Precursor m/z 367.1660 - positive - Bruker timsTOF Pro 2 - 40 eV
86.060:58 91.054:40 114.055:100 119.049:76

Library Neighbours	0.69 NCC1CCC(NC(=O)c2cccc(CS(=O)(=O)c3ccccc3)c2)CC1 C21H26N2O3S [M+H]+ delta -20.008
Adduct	[M+H]+
Candidate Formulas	C21H22N2O4 (+2.1 ppm), C13H27ClN6O2S (-4.8 ppm), C19H21F3N2O2 (+8.8 ppm); 79 CHNOPSFCl formulas within 10 ppm
Formula	C21H22N2O4
Smiles	O=C(CCCC(=O)NC1COc2ccccc21)NC1COc2ccccc21
